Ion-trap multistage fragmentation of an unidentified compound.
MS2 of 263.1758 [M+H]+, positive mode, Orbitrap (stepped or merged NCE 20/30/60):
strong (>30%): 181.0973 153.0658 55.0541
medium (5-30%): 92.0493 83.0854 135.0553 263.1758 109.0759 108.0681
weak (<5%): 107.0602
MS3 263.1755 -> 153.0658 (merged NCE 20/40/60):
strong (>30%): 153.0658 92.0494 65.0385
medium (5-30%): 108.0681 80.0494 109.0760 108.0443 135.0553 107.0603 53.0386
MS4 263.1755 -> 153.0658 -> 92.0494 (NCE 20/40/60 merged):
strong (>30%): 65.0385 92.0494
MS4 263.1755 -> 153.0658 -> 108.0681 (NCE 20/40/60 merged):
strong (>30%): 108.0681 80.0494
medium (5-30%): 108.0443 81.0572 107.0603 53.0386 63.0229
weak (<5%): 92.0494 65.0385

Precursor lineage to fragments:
C15H23N2O2+ -(C8H14)-> C7H9N2O2+ -(CH3NO2)-> C6H6N+
C15H23N2O2+ -(C8H14)-> C7H9N2O2+ -(CHO2)-> C6H8N2+
Q: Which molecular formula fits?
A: C15H22N2O2
Q: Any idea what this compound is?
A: Ferrostatin-1
Q: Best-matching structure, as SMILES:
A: CCOC(=O)c1ccc(NC2CCCCC2)c(N)c1
